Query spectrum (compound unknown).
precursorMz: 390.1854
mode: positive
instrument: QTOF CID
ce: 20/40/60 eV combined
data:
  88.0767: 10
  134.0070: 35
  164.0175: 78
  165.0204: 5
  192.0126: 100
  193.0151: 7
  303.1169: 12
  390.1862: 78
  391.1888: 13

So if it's [M+H]+, the molecule itself is 390.1854 - 1.0073 = 389.1781 Da.
Candidate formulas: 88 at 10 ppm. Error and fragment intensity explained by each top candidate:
C13H27N9OS2 +0.3 ppm, 89%
C14H26F3N3O6 +1.9 ppm, 88%
C20H27N3O3S +2.1 ppm, 93%
C12H23N9O6 +2.6 ppm, 91%
C15H28ClN7OS +4.3 ppm, 91%
Formula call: C20H27N3O3S | +2.1 ppm | RDBE 9
Key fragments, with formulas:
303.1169 C16H19N2O2S+, loss of morpholine (C4H9NO)
192.0126 C9H6NO2S+, loss of C11H22N2O
164.0175 C8H6NOS+, loss of C12H22N2O2
134.0070 C7H4NS+, loss of C13H24N2O3
88.0767 C4H10NO+, loss of C16H18N2O2S
The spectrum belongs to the C20H27N3O3S compound O1CCN(C2(CNC(=O)Cn3ccc4sccc4c3=O)CCCCC2)CC1.
